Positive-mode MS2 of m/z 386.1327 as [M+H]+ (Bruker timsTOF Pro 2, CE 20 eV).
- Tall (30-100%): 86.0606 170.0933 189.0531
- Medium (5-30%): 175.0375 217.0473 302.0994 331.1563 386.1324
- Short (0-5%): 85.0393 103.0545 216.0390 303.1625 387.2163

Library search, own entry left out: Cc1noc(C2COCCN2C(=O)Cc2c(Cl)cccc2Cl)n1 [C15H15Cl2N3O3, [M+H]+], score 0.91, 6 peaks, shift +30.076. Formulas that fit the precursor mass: C17H18F3N3O4 (+1.3 ppm), C14H28ClN3O3S2 (-1.7 ppm), C11H20FN5O9 (+2.4 ppm); 121 CHNOPSFCl formulas within 10 ppm. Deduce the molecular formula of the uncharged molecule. C17H18F3N3O4. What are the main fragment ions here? 302.0994 C14H15F3NO3+, 217.0473 C10H8F3O2+, 189.0531 C9H8F3O+, 175.0375 C8H6F3O+, 86.0606 C4H8NO+. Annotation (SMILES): Cc1noc(C2COCCN2C(=O)CCc2ccccc2OC(F)(F)F)n1.
